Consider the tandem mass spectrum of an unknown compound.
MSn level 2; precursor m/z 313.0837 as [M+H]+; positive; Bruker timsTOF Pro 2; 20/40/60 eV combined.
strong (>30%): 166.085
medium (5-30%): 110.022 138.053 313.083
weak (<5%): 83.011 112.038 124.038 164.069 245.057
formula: C11H15F3N2O3S
smiles: C1CC(NS(=O)(=O)c2ccco2)CCN1CC(F)(F)F
